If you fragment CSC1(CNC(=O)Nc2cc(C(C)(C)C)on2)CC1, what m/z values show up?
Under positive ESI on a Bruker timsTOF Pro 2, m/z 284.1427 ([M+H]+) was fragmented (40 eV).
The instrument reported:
67.055 ... 3
70.066 ... 6 <C4H8N+>
73.011 ... 38 <C3H5S+>
79.055 ... 4
81.058 ... 3 <C5H7N+>
81.071 ... 3
82.066 ... 3 <C5H8N+>
84.045 ... 3
86.097 ... 7
96.081 ... 4 <C6H10N+>
97.040 ... 4
98.097 ... 5 <C6H12N+>
99.026 ... 3 <C5H7S+>
101.043 ... 35 <C5H9S+>
111.055 ... 5 <C5H7N2O+>
112.064 ... 3 <C5H8N2O+>
113.108 ... 4 <C6H13N2+>
118.069 ... 3 <C5H12NS+>
141.103 ... 67 <C7H13N2O+>
167.082 ... 100 <C8H11N2O2+>
Collision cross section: 172.9
